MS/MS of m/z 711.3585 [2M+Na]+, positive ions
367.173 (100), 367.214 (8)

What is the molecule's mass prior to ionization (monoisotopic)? 344.1848
Which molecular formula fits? C18H24N4O3
The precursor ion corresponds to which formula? C36H48N8NaO6+
Which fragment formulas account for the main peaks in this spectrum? 367.173 C18H24N4NaO3+
MS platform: Bruker timsTOF Pro 2
Collision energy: 40 eV
Collision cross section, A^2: 271.5
